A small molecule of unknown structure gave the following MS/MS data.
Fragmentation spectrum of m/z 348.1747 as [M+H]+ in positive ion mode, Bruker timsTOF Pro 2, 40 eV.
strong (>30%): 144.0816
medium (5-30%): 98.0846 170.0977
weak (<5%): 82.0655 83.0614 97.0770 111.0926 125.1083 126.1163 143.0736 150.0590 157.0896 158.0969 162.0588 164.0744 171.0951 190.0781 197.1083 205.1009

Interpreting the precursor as [M+H]+ gives M = 348.1747 - 1.0073, i.e. 347.1674 Da.
Of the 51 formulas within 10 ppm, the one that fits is C18H25N3O2S (+1.9 ppm, RDBE 8).
Fragments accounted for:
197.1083 C13H13N2+, loss of C5H13NO2S
170.0977 C12H12N+, loss of C6H14N2O2S
158.0969 C11H12N+, loss of C7H14N2O2S
157.0896 C11H11N+, loss of C7H15N2O2S
144.0816 C10H10N+, loss of C8H16N2O2S
143.0736 C10H9N+, loss of C8H17N2O2S
126.1163 C7H14N2+, loss of C11H12NO2S
98.0846 C5H10N2+, loss of C13H16NO2S
Each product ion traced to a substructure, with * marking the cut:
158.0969 *Cc1cc(C)nc2ccccc12
157.0896 *Cc1cc(C)nc2ccccc12
144.0816 *c1cc(C)nc2ccccc12
143.0736 *c1cc(C)nc2ccccc12
Identified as 4-{[4-(2-methanesulfonylethyl)piperazin-1-yl]methyl}-2-methylquinoline (C18H25N3O2S); SMILES: Cc1cc(CN2CCN(CCS(C)(=O)=O)CC2)c2ccccc2n1
